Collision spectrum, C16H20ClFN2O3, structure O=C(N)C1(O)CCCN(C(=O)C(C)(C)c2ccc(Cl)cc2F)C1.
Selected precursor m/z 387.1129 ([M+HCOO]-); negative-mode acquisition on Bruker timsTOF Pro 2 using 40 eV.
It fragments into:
       m/z     I(rel)        ion
================================
   125.072        100   C6H9N2O-
   135.062         25     C9H8F-
   169.063         16
   171.038         28   C9H9ClF-
   194.040         13
   233.048         60 C12H10ClN2O-
   261.055         23
   276.080         25 C15H15ClNO2-
CCS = 182.2
